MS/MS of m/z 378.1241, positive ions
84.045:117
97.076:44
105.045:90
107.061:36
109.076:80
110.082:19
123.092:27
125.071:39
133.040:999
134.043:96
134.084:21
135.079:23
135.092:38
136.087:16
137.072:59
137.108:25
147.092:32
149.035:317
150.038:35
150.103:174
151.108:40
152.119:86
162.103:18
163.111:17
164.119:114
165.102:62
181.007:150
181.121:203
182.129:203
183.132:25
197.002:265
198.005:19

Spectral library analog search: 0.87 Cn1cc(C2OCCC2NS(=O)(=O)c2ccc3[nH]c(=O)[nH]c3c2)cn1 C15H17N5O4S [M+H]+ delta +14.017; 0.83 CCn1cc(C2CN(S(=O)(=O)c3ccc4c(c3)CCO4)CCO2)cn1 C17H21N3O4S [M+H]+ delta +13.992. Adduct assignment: [M+H]+. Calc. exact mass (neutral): 377.1158. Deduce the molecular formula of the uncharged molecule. C16H19N5O4S. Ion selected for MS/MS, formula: C16H20N5O4S+. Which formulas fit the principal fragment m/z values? 197.002 C7H5N2O3S+, 182.129 C9H16N3O+, 181.007 C7H5N2O2S+, 150.103 C8H12N3+, 133.040 C7H5N2O+. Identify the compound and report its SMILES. CCn1cc(C2OCCC2NS(=O)(=O)c2ccc3[nH]c(=O)[nH]c3c2)cn1. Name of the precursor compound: N-[(2R,3S)-2-(1-ethyl-1H-pyrazol-4-yl)oxolan-3-yl]-2-oxo-2,3-dihydro-1H-1,3-benzodiazole-5-sulfonamide. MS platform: Bruker timsTOF Pro 2. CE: 40 eV. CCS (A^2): 193.0.
